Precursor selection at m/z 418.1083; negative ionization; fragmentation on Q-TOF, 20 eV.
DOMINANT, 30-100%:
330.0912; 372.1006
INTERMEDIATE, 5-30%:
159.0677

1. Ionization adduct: [M+HCOO]-
2. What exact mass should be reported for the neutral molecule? 373.1096
3. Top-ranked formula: C18H19N3O4S
4. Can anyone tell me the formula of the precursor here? C19H20N3O6S-
5. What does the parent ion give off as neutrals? CH2O2 (formic acid from the adduct) to 372.1006
6. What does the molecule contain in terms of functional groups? amide, aniline nitrogen, sulfonamide, benzene ring
7. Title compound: 4-(N-methyl-1-acetyl-2,3-dihydro-1H-indole-6-sulfonamido)benzamide
8. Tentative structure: CC(=O)N1CCc2ccc(S(=O)(=O)N(C)c3ccc(C(N)=O)cc3)cc21
